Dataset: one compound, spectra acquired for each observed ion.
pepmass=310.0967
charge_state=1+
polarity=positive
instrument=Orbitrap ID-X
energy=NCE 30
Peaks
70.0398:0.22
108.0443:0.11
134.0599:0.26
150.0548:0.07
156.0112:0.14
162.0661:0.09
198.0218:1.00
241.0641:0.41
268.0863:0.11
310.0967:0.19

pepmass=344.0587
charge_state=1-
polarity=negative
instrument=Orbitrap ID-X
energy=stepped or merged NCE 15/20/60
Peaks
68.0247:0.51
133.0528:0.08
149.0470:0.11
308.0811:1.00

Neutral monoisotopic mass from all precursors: 309.0894 from 310.0967 as [M+H]+, 309.0893 from 344.0587 as [M+Cl]-.
1. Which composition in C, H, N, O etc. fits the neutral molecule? C12H15N5O3S
2. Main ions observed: from the [M+Cl]- precursor, 308.0811 C12H14N5O3S-, 68.0247 C2H2N3-
3. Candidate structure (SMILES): CC(=O)Nc1ccc(S(=O)(=O)NCCn2cncn2)cc1
